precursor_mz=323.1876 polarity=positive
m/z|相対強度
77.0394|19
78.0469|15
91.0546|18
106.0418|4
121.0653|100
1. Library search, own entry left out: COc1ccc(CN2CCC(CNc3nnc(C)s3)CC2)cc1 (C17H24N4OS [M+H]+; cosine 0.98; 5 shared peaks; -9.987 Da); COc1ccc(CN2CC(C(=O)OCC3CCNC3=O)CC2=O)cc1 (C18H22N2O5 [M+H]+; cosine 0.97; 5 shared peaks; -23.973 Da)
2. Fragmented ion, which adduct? [M+H]+
3. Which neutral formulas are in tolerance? C17H27N2O2P (-2.1 ppm), C19H22N4O (+3.0 ppm), C13H27ClN4O3 (+9.8 ppm); 24 CHNOPSFCl formulas within 10 ppm
4. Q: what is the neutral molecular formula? C19H22N4O
5. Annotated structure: COc1ccc(CN2CCCN(c3cccc(C#N)n3)CC2)cc1
6. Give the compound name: 6-{4-[(4-methoxyphenyl)methyl]-1,4-diazepan-1-yl}pyridine-2-carbonitrile
7. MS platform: Bruker timsTOF Pro 2
8. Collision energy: 60 eV
9. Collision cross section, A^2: 175.3
